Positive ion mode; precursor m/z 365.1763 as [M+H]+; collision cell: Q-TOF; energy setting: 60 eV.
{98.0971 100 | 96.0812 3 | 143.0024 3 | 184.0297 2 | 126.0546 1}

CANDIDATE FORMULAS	C16H24N6O2S (+2.4 ppm), C10H26F2N6O4S (-3.9 ppm), C13H28ClF3N4S (+4.1 ppm); 68 CHNOPSFCl formulas within 10 ppm
FORMULA	C16H24N6O2S
FRAGMENTS	98.0971 C6H12N+; 96.0812 C6H10N+
GROUPS	amide; thioether; piperidine
SMILES	Cc1nn2c(SCC3CCN(C(=O)C(C)(C)C)CC3)nnc2nc1O
